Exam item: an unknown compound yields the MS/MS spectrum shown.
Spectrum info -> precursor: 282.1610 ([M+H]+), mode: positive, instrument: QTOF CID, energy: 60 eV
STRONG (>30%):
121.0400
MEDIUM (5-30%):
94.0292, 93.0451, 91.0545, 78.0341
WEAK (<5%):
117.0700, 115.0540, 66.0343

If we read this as [M+H]+, the neutral should be 282.1610 - 1.0073 = 281.1537 Da.
Accurate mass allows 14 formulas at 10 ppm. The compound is C17H19N3O (+3.2 ppm, 10 rings plus double bonds).
Subformula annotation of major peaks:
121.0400 C6H5N2O+, loss of C11H15N
94.0292 C5H4NO+, loss of C12H16N2
93.0451 C5H5N2+, loss of C12H15NO
91.0545 C7H7+, loss of C10H13N3O; benzyl/tropylium
78.0341 C5H4N+, loss of C12H16N2O
66.0343 C4H4N+, loss of C13H16N2O
The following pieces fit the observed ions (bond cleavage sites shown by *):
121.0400 *C(=O)Nc1cccnc1
94.0292 *C(=O)N1CCC(*)C1
93.0451 *Nc1cccnc1
91.0545 *Cc1ccccc1
Correct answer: c1(NC(=O)N2CCC(Cc3ccccc3)C2)cccnc1 with formula C17H19N3O
